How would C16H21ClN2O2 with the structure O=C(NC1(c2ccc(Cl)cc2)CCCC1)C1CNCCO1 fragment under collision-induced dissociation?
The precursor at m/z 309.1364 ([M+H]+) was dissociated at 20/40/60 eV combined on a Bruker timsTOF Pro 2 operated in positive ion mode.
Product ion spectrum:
mz: 86.061, 89.040, 125.016, 131.083, 179.063
relative abundance: 26, 3, 100, 48, 62
